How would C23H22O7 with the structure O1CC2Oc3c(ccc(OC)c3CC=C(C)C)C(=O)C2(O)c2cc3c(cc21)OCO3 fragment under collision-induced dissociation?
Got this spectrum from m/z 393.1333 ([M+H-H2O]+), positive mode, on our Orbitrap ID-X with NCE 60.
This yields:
Major [above 30% of base peak]	175.0392 [C10H7O3+], 221.0601, 249.0547 [C16H9O3+], 277.0499 [C17H9O4+], 307.1333 [C20H19O3+], 335.1284 [C21H19O4+]
Moderate [5-30%]	69.0696 [C5H9+], 165.0699, 193.0647, 223.0757 [C15H11O2+], 239.0705 [C15H11O3+], 251.0701 [C16H11O3+], 265.0494 [C16H9O4+], 266.0577 [C16H10O4+], 279.0659 [C17H11O4+], 294.0529 [C17H10O5+]
